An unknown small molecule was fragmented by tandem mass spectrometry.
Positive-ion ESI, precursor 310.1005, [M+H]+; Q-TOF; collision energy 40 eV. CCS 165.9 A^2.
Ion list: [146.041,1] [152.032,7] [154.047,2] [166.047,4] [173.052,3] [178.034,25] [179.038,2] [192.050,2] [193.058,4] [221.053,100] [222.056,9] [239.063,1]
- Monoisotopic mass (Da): 309.0925
- Deduce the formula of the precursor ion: C14H14F2N3O3+
- Fragment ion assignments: 221.053 C11H7F2N2O+, 193.058 C10H7F2N2+, 178.034 C9H4F2N2+
- Annotation, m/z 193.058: C10H7F2N2+
- Precursor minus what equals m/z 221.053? C3H7NO2
- What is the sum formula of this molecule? C14H13F2N3O3
- Rings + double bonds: 9
- Substructures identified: ester; amide; benzene ring; pyrazole; aryl fluoride
- Predicted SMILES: Cc1cc(C(=O)OC(C)C(N)=O)nn1-c1ccc(F)cc1F
